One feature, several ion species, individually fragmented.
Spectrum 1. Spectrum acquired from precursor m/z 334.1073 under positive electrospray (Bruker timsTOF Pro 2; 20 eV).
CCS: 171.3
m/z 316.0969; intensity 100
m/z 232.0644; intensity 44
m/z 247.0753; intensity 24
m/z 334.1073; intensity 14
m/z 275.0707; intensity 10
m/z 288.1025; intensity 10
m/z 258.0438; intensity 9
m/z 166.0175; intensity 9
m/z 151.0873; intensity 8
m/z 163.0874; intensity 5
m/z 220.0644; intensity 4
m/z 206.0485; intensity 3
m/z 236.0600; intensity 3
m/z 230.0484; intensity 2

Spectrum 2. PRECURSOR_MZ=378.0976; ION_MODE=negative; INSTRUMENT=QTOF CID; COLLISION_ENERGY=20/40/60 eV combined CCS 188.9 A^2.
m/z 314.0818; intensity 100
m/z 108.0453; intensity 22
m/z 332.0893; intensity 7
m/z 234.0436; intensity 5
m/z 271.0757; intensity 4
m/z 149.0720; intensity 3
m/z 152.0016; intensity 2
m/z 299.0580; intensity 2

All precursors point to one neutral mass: 333.1000 from 334.1073 as [M+H]+; 333.0994 from 378.0976 as [M+HCOO]-.
Question: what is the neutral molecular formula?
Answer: C15H16ClN5O2
Question: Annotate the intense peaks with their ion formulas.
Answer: from the [M+HCOO]- precursor, 332.0893 C15H15ClN5O2-; 314.0818 C15H13ClN5O-; 271.0757 C14H12ClN4-; 234.0436 C11H9ClN3O-; 108.0453 C6H6NO-
Question: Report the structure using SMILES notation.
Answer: Cc1noc(CC2(O)CCCN(c3ccc(Cl)c(C#N)n3)C2)n1
Question: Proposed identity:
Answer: 3-chloro-6-{3-hydroxy-3-[(3-methyl-1,2,4-oxadiazol-5-yl)methyl]piperidin-1-yl}pyridine-2-carbonitrile
